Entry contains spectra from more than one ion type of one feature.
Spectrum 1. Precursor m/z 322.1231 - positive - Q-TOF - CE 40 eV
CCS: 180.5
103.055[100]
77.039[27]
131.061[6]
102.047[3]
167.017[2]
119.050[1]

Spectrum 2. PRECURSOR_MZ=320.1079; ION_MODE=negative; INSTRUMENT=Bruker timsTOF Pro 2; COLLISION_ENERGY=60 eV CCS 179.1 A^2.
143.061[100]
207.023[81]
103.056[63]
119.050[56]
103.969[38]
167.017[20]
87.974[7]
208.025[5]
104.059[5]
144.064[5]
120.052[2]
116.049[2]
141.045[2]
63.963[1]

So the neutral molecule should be 321.1158 from 322.1231 as [M+H]+, 321.1152 from 320.1079 as [M-H]-.
{"formula": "C15H19N3O3S", "fragments": "from the [M+H]+ precursor, 103.055 C8H7+; 102.047 C8H6+; 77.039 C6H5+", "smiles": "N(c1nnc(CCC(C)C)o1)S(=O)(=O)c1ccc(C=C)cc1"}
